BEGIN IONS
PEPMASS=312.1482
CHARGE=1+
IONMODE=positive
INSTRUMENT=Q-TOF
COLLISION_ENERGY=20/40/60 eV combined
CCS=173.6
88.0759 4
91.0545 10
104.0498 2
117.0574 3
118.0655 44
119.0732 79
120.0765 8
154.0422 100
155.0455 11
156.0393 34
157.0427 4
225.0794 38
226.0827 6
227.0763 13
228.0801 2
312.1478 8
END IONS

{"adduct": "[M+H]+", "formula": "C15H22ClN3O2", "smiles": "CCNC(=O)NCC(c1ccc(Cl)cc1)N1CCOCC1"}
